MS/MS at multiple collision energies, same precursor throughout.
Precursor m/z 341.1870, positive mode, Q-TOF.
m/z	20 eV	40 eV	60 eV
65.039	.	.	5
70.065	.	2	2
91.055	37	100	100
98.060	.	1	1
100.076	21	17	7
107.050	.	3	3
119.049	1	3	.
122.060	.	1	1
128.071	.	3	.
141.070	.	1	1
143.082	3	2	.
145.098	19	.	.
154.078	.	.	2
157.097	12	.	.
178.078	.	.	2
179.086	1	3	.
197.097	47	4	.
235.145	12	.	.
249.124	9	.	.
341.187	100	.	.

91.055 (C7H7+) becomes the base peak at high energy, while 341.187 (C20H25N2O3+) holds that role at low energy.
Ion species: [M+H]+. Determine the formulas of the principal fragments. 235.145 C13H19N2O2+; 197.097 C14H13O+; 157.097 C7H13N2O2+; 145.098 C6H13N2O2+; 100.076 C5H10NO+; 91.055 C7H7+. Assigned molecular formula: C20H24N2O3. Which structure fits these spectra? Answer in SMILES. CN1CCOC(C(=O)NCc2ccccc2OCc2ccccc2)C1.
